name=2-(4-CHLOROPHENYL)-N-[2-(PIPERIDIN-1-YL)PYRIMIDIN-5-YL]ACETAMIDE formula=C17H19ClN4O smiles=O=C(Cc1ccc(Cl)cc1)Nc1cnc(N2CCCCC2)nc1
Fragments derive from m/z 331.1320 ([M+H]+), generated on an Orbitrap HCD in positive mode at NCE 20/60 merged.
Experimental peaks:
Small (<5%) | 125.015 111.066 96.056
Medium (5-30%) | 329.117 301.085 275.070 123.066
Large (>30%) | 331.132
